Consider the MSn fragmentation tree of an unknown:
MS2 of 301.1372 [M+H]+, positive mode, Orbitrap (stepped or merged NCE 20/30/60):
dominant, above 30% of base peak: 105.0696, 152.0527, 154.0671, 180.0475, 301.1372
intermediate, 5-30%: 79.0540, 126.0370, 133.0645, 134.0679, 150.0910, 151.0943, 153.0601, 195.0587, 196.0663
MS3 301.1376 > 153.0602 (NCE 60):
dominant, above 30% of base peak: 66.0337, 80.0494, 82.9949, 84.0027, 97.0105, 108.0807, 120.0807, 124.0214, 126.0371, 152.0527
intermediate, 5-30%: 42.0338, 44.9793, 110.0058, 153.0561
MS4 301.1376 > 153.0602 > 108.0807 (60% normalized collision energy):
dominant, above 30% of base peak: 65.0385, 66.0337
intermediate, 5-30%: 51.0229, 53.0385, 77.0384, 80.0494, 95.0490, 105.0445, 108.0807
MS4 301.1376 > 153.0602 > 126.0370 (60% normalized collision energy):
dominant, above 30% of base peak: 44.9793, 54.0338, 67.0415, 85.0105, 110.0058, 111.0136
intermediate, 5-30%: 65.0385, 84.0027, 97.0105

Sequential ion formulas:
C17H21N2OS+ -(C9H10NO)-> C8H11NS+ -(CHS)-> C7H10N+
C17H21N2OS+ -(C9H10NO)-> C8H11NS+ -(C2H3)-> C6H8NS+
Formula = C17H20N2OS
Smiles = Cc1ccc(CNC(=O)c2cc3c(s2)N(C)CCC3)cc1
Name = 7-METHYL-N-[(4-METHYLPHENYL)METHYL]-4H,5H,6H,7H-THIENO[2,3-B]PYRIDINE-2-CARBOXAMIDE
